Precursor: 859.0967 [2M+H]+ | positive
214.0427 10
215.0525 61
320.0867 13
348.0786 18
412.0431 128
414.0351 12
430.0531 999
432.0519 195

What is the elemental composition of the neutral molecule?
C19H15N3O5S2
double_bond_equivalents:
14
Give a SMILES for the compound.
COc1ccc(C(=O)O)cc1S(=O)(=O)Nc1ccc(-c2cn3ccsc3n2)cc1
MS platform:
Bruker timsTOF Pro 2
CE:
stepped 20/40/60 eV
CCS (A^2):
271.8
